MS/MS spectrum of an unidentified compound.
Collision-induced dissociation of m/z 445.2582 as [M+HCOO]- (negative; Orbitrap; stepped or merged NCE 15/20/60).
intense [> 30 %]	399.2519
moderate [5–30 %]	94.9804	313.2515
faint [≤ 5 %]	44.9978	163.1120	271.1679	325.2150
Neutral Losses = CH2O2 (formic acid from the adduct) to 399.2519
Formula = C25H36O4
Groups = carboxylic acid; ketone; steroid-type tetracycle
Smiles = CC(C(=O)O)C1CCC2(C)C3C(=O)C=C4C(CCC(=O)C4(C)C)C3(C)CCC12C
Reported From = Momordica charantia
